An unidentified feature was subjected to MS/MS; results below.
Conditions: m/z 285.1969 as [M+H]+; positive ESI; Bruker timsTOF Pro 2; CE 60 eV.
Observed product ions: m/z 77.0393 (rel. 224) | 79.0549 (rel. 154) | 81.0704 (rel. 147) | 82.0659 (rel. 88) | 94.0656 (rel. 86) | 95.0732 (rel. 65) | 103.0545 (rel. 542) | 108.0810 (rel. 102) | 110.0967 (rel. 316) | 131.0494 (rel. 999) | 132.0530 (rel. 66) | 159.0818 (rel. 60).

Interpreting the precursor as [M+H]+ gives M = 285.1969 - 1.0073, i.e. 284.1896 Da.
Candidates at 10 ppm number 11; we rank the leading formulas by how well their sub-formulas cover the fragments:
C18H24N2O +2.7 ppm, 79%
C11H21FN8 +8.1 ppm, 44%
C15H25FN2O2 -1.3 ppm, 27%
C15H28N2OS -9.2 ppm, 25%
On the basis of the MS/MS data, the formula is C18H24N2O (+2.7 ppm; 8 rings and double bonds).
Annotated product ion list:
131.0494 C9H7O+, loss of C9H18N2
110.0967 C7H12N+, loss of C11H13NO
103.0545 C8H7+, loss of C10H18N2O
79.0549 C6H7+, loss of C12H18N2O
77.0393 C6H5+, loss of C12H20N2O; phenyl
Final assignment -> N-{1-azabicyclo[3.2.1]octan-5-yl}-4-cyclobutylbenzamide, C18H24N2O, O=C(NC12CCCN(CC1)C2)c1ccc(C2CCC2)cc1
